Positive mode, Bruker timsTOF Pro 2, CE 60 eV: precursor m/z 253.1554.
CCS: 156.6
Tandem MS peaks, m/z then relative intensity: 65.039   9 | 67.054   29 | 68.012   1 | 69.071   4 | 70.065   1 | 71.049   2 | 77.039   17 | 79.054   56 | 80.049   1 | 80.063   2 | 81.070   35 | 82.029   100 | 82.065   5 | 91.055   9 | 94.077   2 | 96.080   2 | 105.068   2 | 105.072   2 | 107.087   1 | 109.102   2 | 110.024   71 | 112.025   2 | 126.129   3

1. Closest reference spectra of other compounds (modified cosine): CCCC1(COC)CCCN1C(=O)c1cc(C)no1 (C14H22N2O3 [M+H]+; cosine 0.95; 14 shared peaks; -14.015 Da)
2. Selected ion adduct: [M+H]+
3. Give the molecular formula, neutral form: C13H20N2O3
4. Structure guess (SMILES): CC(C)C1OCCC1CNC(=O)Cc1ccon1
5. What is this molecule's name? 2-(1,2-oxazol-3-yl)-N-{[(2R,3R)-2-(propan-2-yl)oxolan-3-yl]methyl}acetamide
